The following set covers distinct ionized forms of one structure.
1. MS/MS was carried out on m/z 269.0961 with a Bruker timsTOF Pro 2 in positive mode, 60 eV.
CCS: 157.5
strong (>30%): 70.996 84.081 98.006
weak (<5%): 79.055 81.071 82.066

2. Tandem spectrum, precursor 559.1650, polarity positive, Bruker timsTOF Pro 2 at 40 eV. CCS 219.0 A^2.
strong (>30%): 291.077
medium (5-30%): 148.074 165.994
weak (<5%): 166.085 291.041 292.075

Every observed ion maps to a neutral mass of 268.0888 from 269.0961 as [M+H]+; 268.0879 from 559.1650 as [2M+Na]+.
FORMULA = C12H16N2O3S
FRAGMENTS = from the [M+H]+ precursor, 98.006 C4H4NS+, 84.081 C5H10N+
SMILES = O=C(O)CC1CCCCN1C(=O)Cc1cscn1
